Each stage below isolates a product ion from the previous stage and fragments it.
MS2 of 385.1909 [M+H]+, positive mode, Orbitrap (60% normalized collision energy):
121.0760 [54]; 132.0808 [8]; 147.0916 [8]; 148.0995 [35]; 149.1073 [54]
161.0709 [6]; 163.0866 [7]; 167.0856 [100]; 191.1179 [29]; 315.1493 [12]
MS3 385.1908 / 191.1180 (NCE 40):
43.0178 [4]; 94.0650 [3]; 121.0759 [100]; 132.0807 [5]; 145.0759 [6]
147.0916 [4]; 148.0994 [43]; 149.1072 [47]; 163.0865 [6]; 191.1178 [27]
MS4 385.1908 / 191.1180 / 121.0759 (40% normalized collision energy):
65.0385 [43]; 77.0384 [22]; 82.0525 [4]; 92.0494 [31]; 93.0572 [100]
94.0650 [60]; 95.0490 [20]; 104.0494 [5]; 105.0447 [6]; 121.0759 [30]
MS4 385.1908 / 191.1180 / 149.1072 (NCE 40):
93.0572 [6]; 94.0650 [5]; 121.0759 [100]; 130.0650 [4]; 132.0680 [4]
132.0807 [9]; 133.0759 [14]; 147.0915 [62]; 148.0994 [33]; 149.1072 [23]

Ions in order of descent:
C25H25N2O2+, minus C14H10O gives C11H15N2O+, minus C4H6O gives C7H9N2+
C25H25N2O2+, minus C14H10O gives C11H15N2O+, minus C2H2O gives C9H13N2+
Assigned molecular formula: C25H24N2O2
Report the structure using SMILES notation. CC(=O)N1CCCc2cc(NC(=O)Cc3ccc(-c4ccccc4)cc3)ccc21
